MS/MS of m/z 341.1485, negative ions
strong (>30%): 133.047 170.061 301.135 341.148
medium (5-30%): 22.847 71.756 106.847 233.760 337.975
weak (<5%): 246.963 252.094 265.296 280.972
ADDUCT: [M-H]-
NEUTRAL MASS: 342.1555
FORMULA: C17H21F3N2O2
FRAGMENTS: 301.135 C17H18FN2O2-, 170.061 C11H8NO-
GROUPS: amide; benzene ring; trifluoromethyl
SMILES: CCC(C)C(=O)NCC(=O)NC1CC1c1ccccc1C(F)(F)F
INSTRUMENT: Bruker timsTOF Pro 2
COLLISION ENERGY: 20/40/60 eV combined
CCS: 191.5
